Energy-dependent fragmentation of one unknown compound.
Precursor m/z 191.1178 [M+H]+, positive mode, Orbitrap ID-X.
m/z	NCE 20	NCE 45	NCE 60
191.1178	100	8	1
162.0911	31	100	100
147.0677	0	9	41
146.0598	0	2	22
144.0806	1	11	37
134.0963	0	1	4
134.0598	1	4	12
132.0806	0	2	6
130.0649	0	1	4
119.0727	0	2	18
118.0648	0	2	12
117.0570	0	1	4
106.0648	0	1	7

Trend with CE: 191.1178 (C11H15N2O+) dominant early, 162.0911 (C10H12NO+) dominant late.
FRAGMENTS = 162.0911 C10H12NO+; 147.0677 C9H9NO+; 146.0598 C9H8NO+; 144.0806 C10H10N+; 134.0598 C8H8NO+; 119.0727 C8H9N+; 118.0648 C8H8N+
FORMULA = C11H14N2O
SMILES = c1cnc2c(c1)COC21CCNCC1
